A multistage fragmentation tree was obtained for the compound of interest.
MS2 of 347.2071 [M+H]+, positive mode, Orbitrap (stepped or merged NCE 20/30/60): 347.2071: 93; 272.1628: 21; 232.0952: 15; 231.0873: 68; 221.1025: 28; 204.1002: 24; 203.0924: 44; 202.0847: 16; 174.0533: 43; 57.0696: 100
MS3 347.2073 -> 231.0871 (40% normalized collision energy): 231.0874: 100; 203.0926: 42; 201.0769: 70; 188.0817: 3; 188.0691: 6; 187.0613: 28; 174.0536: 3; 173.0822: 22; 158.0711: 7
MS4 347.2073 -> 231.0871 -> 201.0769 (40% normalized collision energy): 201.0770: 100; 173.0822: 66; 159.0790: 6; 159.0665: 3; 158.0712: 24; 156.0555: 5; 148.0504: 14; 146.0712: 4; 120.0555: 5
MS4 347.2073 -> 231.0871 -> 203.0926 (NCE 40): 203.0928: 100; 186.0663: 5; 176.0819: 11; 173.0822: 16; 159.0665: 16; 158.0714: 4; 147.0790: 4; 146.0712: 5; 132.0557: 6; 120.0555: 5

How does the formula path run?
C18H27N4O3+ -(C7H16O)-> C11H11N4O2+ -(CH2O)-> C10H9N4O+
C18H27N4O3+ -(C7H16O)-> C11H11N4O2+ -(CO)-> C10H11N4O+
What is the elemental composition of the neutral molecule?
C18H26N4O3
SMILES:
CCCCC(CC)C(=O)Nc1ccc(N2CCOCC2)c2nonc12
